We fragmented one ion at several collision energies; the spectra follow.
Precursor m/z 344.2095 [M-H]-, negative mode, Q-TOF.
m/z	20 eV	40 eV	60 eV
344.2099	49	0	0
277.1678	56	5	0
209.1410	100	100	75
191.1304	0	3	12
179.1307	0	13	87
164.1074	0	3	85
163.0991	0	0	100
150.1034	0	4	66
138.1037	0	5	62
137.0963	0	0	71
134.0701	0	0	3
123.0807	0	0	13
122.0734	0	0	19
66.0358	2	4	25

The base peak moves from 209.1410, C10H17N4O-, at the lowest energy to 163.0991, C8H11N4-, at the highest.
FRAGMENTS	277.1678 C14H21N4O2-; 209.1410 C10H17N4O-; 191.1304 C10H15N4-; 179.1307 C9H15N4-; 164.1074 C10H14NO-; 163.0991 C8H11N4-; 150.1034 C8H12N3-; 138.1037 C7H12N3-
FORMULA	C18H27N5O2
SMILES	C(C)(C)(C)c1n[nH]c(C2CN(C(=O)CC(C)n3cccc3)CCO2)n1
